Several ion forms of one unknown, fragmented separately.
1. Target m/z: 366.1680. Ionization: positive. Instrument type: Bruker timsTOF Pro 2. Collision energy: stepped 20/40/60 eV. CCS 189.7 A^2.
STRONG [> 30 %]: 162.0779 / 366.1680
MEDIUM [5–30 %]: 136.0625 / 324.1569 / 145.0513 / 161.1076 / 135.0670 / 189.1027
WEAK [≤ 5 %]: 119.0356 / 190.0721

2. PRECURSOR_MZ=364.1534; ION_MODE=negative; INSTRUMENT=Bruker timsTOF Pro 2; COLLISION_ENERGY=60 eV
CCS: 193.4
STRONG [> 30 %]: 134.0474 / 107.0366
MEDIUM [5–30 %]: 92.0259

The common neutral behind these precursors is 365.1607 from 366.1680 as [M+H]+, 365.1607 from 364.1534 as [M-H]-.
Formula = C18H19N7O2
Fragments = from the [M-H]- precursor, 134.0474 C5H4N5-
Smiles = CC(=O)N1CCc2c(NC(=O)C(C)n3cnc4c(N)ncnc43)cccc21
